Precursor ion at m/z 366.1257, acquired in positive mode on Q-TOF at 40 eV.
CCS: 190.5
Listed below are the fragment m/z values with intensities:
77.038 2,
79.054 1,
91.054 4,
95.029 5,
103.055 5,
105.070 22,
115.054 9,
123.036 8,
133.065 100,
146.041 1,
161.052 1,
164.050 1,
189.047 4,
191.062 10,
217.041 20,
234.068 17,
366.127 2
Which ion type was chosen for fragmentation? [M+H]+
Formula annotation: C20H16FN3O3
Identify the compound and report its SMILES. O=C(NC1c2ccccc2CC1O)c1ccc(=O)n(-c2ccc(F)cc2)n1
Which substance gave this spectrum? 1-(4-fluorophenyl)-N-[(1S,2R)-2-hydroxy-2,3-dihydro-1H-inden-1-yl]-6-oxo-1,6-dihydropyridazine-3-carboxamide
